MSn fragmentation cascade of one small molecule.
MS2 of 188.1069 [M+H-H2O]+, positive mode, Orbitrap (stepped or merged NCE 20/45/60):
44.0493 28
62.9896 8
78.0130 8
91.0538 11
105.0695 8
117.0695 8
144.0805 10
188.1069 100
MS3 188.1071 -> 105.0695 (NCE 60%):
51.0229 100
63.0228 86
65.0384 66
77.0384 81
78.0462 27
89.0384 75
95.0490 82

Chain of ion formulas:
C12H14NO+ -(C4H5NO)-> C8H9+
FORMULA: C12H15NO2
SMILES: O=C(O)C1CNCC(c2ccccc2)C1
NAME: 5-phenylpiperidine-3-carboxylic acid
